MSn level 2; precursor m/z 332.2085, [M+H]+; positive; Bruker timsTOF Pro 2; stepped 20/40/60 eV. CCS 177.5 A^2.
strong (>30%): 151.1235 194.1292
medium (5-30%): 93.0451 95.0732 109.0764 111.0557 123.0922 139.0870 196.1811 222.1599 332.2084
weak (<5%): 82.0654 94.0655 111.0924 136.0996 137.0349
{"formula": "C17H25N5O2", "groups": "urea, pyridine, pyrazole", "smiles": "CCOc1ncccc1NC(=O)NC(C)Cc1c(C)nn(C)c1C"}
